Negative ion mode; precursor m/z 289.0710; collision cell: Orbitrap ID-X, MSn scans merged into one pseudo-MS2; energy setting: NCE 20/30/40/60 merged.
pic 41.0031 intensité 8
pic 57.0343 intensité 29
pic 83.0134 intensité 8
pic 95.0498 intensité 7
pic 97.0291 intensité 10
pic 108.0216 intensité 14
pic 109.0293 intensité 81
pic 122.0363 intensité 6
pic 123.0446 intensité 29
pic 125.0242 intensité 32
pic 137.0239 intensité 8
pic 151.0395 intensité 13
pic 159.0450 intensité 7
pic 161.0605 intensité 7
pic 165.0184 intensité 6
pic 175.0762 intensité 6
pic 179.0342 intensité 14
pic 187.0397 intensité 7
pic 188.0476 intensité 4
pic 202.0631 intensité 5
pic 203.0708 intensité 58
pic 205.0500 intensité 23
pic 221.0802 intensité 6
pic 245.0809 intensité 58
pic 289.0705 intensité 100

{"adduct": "[M-H]-", "neutral_mass": "290.0790", "formula": "C15H14O6", "precursor_ion": "C15H13O6-", "class": "Flavonoids / Flavans", "groups": "phenol; alcohol; benzene ring", "smiles": "Oc1cc(O)c2c(c1)OC(c1ccc(O)c(O)c1)C(O)C2"}
